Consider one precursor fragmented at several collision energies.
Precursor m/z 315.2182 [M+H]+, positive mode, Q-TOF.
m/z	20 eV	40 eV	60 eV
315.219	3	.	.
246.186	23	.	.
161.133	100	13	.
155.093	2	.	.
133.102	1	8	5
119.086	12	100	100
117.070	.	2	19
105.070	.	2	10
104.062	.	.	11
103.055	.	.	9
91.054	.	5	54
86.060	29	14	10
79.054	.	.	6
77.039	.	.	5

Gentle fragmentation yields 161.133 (C12H17+) as the main ion, while stronger fragmentation makes 119.086 (C9H11+) the main ion.
Q: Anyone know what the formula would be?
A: C18H26N4O
Q: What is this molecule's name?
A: N-[1-(4-ethylphenyl)-2-methylpropyl]-4-(1H-1,2,4-triazol-1-yl)butanamide
Q: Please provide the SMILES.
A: CCc1ccc(C(NC(=O)CCCn2cncn2)C(C)C)cc1
